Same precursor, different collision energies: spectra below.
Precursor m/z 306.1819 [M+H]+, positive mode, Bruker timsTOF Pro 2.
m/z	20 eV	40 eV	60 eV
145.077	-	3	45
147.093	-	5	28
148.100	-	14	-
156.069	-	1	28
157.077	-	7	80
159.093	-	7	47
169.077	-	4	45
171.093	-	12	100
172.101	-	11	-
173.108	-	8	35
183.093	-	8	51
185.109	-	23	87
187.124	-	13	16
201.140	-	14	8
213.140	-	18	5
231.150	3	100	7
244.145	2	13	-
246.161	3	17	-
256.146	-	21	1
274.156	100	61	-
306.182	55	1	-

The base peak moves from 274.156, C15H20N3O2+, at the lowest energy to 171.093, C11H11N2+, at the highest.
Which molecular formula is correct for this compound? C16H23N3O3. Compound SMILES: C(=O)(OC)N1CCC(c2nccc(C3CCOCC3)n2)CC1.
